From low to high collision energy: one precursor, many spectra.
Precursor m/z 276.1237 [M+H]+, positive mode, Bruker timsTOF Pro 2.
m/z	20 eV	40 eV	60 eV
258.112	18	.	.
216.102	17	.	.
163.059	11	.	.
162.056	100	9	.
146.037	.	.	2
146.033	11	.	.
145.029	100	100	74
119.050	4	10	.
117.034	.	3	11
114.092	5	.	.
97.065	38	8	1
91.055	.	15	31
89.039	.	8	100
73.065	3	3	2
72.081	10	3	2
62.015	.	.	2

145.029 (C9H5O2+) dominates at low energy and 89.039 (C7H5+) at high energy.
FRAGMENTS	258.112 C15H16NO3+; 216.102 C13H14NO2+; 162.056 C9H8NO2+; 145.029 C9H5O2+; 119.050 C8H7O+; 117.034 C8H5O+; 97.065 C6H9O+; 91.055 C7H7+
FORMULA	C15H17NO4
SMILES	CCC(C)(CC(=O)O)NC(=O)c1coc2ccccc12
